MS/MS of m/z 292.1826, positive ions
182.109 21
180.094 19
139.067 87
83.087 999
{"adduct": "[M+H]+", "candidate_formulas": "C16H22FN3O (+2.2 ppm), C15H27ClFNO (-4.1 ppm), C11H25N5O2S (+8.3 ppm); 11 CHNOPSFCl formulas within 10 ppm", "formula": "C16H22FN3O", "fragments": "139.067 C7H8FN2+, 83.087 C6H11+", "groups": "amide; pyridine; piperazine; aryl fluoride", "smiles": "CC1(C(=O)N2CCN(c3cccc(F)n3)CC2)CCCC1", "instrument": "Bruker timsTOF Pro 2", "collision_energy": "40 eV", "ccs": "169.1"}
